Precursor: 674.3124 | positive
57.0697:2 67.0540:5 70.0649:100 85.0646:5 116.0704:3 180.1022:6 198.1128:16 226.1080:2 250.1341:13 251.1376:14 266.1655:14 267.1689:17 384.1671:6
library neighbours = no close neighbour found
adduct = [M+NH4]+
formula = C30H44N2O14
fragments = 198.1128 C10H16NO3+, 180.1022 C10H14NO2+, 70.0649 C4H8N+
name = amyloid P-IN-1
smiles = O=C(OCOC(=O)C1CCCN1C(=O)CCCCC(=O)N1CCCC1C(=O)OCOC(=O)OC1CCOCC1)OC1CCOCC1
instrument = Orbitrap ID-X, MSn scans merged into one pseudo-MS2
collision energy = stepped or merged NCE 15/20/40/60
